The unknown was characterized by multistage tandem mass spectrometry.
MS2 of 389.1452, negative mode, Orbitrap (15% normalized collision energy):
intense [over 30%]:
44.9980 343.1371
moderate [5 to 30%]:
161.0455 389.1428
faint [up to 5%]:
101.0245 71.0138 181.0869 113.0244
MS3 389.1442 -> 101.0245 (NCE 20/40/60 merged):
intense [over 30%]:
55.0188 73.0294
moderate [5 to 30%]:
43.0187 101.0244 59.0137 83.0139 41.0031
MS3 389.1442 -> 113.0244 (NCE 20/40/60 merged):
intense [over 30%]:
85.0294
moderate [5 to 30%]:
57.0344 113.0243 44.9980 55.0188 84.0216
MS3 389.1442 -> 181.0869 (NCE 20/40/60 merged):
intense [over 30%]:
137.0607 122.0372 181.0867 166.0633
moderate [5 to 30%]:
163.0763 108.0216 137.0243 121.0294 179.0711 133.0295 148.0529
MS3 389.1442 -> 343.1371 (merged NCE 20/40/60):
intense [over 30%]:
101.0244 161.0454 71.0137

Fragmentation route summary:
C17H25O10- -(C13H20O7)-> C4H5O3-
C17H25O10- -(C12H20O7)-> C5H5O3-
C17H25O10- -(C7H12O7)-> C10H13O3-
C17H25O10- -(CH2O2)-> C16H23O8-
1. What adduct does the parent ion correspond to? [M+HCOO]-
2. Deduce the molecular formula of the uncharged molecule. C16H24O8
3. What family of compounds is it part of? Organic oxygen compounds > Organooxygen compounds > Carbohydrates and carbohydrate conjugates
4. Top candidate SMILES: OC(c1ccc(OC)cc1)C(C)OC1OC(CO)C(O)C(O)C1O
5. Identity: (-)-erythro-Anethole glycol 2-glucoside
